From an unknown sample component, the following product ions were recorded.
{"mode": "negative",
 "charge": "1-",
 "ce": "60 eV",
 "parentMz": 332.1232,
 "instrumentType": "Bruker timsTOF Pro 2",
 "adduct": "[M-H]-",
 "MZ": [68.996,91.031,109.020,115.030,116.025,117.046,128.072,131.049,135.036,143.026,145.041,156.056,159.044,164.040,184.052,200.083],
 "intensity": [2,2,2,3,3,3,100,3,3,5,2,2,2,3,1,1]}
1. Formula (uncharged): C14H18F3N3O3
2. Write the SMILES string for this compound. Cn1ccnc1C(CC(=O)N1CCCCC1C(=O)O)C(F)(F)F
